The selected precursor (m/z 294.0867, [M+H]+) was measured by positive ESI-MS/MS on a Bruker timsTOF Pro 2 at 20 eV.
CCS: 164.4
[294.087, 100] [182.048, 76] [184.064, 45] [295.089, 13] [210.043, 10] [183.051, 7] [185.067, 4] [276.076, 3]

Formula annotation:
C11H12ClN7O
Structure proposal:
O=C(Nc1nnc[nH]1)c1nc(N2CCCC2)ncc1Cl
